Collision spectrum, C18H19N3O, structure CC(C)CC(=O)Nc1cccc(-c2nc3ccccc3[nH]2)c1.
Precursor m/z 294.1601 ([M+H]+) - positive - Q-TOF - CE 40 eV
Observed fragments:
dominant, over 30% | 210.103 [C13H12N3+]
intermediate, 5 to 30% | 294.161 [C18H20N3O+] 211.100 209.096 250.098 [C15H12N3O+] 193.077 [C13H9N2+]
minor, up to 5% | 182.085 92.050 [C6H6N+]
Collision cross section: 178.8
